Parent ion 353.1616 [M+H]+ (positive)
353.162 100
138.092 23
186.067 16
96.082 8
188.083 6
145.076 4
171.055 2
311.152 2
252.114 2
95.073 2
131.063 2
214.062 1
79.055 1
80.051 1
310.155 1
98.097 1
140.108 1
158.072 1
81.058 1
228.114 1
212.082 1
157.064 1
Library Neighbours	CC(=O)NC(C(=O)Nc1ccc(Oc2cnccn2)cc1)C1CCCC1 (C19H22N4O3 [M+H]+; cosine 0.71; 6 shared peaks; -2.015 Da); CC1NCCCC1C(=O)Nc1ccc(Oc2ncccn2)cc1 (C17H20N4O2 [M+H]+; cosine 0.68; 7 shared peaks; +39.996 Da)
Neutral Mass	352.1535
Formula	C19H20N4O3
Fragments	188.083 C10H10N3O+, 186.067 C10H8N3O+, 145.076 C9H9N2+, 138.092 C8H12NO+, 96.082 C6H10N+
Rdbe	12
Groups	amide; benzene ring; pyrimidine
Smiles	CCC(C(=O)Nc1ccc(Oc2ncccn2)cc1)c1c(C)noc1C
Name	2-(3,5-dimethyl-1,2-oxazol-4-yl)-N-[4-(pyrimidin-2-yloxy)phenyl]butanamide
Instrument	Bruker timsTOF Pro 2
Collision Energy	stepped 20/40/60 eV
Ccs	175.2
